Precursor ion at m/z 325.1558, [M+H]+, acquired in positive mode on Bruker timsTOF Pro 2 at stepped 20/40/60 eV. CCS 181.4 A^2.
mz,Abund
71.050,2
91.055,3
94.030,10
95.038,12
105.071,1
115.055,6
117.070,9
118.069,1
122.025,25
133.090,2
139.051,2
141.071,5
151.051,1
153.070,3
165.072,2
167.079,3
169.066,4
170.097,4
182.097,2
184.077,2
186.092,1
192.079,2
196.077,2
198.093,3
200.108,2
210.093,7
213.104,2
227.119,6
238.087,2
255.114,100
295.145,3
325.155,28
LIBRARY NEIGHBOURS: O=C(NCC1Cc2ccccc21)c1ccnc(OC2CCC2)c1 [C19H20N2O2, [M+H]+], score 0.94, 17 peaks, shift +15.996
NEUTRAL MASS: 324.1474
FORMULA: C19H20N2O3
SMILES: O=C(NCC1Cc2ccccc21)c1ccnc(OC2CCOC2)c1
